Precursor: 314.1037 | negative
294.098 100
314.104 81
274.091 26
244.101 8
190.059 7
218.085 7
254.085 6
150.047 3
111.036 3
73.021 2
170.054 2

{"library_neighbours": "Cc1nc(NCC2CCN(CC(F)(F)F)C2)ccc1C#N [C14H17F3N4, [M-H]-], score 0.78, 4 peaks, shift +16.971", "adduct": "[M-H]-", "neutral_mass": "315.1107", "candidate_formulas": "C13H13F4N5 (+0.9 ppm), C11H19F2NO7 (-6.3 ppm), C9H20Cl2FN7 (-10.0 ppm); 47 CHNOPSFCl formulas within 10 ppm", "formula": "C13H13F4N5", "smiles": "FC(F)(F)C1CCc2nnc(CNc3cccc(F)n3)n2C1", "name": "6-fluoro-N-{[6-(trifluoromethyl)-5H,6H,7H,8H-[1,2,4]triazolo[4,3-a]pyridin-3-yl]methyl}pyridin-2-amine", "instrument": "Bruker timsTOF Pro 2", "collision_energy": "20 eV", "ccs": "165.3"}
